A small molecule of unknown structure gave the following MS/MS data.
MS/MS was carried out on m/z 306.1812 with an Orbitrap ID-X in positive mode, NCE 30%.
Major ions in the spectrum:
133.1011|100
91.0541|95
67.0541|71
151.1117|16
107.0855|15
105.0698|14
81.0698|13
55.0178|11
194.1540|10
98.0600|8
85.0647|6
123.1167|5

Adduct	[M+H]+
Formula	C16H23N3O3
Smiles	O=C(NCCn1ccc(=O)[nH]c1=O)C1CC1C1CCCCC1
